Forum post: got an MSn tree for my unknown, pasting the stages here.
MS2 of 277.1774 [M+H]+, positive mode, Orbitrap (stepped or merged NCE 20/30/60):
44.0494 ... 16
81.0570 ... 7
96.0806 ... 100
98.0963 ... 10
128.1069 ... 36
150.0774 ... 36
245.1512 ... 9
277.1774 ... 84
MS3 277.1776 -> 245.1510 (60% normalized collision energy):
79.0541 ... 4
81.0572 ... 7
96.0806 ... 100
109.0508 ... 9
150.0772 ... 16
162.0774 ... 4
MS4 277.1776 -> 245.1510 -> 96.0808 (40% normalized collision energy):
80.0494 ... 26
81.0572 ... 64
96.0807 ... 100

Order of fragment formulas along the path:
C13H21N6O+ -(CH4O)-> C12H17N6+ -(C6H7N5)-> C6H10N+
Q: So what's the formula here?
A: C13H20N6O
Q: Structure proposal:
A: COCC1(CNc2cc(C)nc3ncnn23)CCCN1
